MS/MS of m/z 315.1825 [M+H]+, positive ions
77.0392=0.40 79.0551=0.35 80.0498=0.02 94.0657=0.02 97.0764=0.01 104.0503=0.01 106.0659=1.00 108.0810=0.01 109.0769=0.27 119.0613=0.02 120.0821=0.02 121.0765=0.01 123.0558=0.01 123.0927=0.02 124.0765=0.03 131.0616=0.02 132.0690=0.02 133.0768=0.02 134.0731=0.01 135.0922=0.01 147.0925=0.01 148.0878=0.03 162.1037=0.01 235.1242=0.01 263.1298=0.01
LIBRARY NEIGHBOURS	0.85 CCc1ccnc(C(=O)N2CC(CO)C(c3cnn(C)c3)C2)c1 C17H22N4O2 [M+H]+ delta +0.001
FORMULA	C17H22N4O2
SMILES	Cc1cnc(C(=O)NC2CCOC2c2cn(C)nc2C)cc1C
INSTRUMENT	Bruker timsTOF Pro 2
COLLISION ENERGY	60 eV
CCS	183.1
